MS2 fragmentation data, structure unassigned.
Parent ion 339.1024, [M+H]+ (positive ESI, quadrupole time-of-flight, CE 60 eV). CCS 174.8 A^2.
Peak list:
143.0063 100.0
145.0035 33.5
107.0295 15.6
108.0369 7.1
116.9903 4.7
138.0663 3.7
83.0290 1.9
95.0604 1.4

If [M+H]+ is correct, the neutral compound is 339.1024 - 1.0073 = 338.0951 Da.
Mass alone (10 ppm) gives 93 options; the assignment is C15H16ClFN4O2, error +1.6 ppm, RDBE 9.
Consistent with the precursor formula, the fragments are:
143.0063 C7H5ClF+, loss of C8H12N4O2
138.0663 C6H8N3O+, loss of C9H9ClFNO
108.0369 C7H5F+, loss of C8H12ClN4O2
107.0295 C7H4F+, loss of C8H13ClN4O2
Pieces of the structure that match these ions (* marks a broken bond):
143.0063 *Cc1ccc(F)c(Cl)c1
138.0663 *C1CCc2n[nH]c(=O)n2C1
108.0369 *Cc1ccc(F)c(*)c1
107.0295 *Cc1ccc(F)c(*)c1
Verdict: CN(Cc1ccc(F)c(Cl)c1)C(=O)C1CCc2n[nH]c(=O)n2C1 (formula C15H16ClFN4O2).
